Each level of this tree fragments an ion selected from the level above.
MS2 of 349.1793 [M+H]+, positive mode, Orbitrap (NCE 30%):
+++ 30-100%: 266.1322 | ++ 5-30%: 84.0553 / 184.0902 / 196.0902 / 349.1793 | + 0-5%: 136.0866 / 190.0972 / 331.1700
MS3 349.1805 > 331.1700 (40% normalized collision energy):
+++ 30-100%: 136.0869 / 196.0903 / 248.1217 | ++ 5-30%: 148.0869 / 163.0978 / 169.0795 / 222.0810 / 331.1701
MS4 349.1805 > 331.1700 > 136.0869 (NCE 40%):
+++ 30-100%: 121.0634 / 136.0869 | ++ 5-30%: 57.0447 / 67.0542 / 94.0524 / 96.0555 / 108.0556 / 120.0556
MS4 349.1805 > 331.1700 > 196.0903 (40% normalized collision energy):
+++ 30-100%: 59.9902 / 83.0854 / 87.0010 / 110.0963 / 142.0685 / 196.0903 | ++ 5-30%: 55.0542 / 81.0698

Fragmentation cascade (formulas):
C16H25N6OS+ -(H2O)-> C16H23N6S+ -(C9H13N3S)-> C7H10N3+
C16H25N6OS+ -(H2O)-> C16H23N6S+ -(C7H9N3)-> C9H14N3S+
Molecular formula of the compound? C16H24N6OS. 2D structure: C1CC(O)(c2ncnn2C)CCN1c1nc(C2CCCCC2)ns1.
